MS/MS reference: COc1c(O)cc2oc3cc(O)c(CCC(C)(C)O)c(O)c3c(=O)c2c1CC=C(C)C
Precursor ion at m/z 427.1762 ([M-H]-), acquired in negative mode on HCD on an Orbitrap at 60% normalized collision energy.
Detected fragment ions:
Big peaks (over 30%): 353.1022 [C20H17O6-], 357.0970 [C19H17O7-], 369.0970. Mid-size peaks (5 to 30%): 270.0158 [C14H6O6-], 282.0161, 283.0237 [C15H7O6-], 284.0317 [C15H8O6-], 285.0397 [C15H9O6-], 297.0394 [C16H9O6-], 299.0552 [C16H11O6-], 311.0551 [C17H11O6-], 329.1021 [C18H17O6-], 339.0863 [C19H15O6-], 393.1336 [C23H21O6-], 395.1492 [C23H23O6-], 397.1286 [C22H21O7-]. Small peaks (up to 5%): 296.0317, 298.0475 [C16H10O6-], 344.0891 [C18H16O7-], 411.1447 [C23H23O7-].
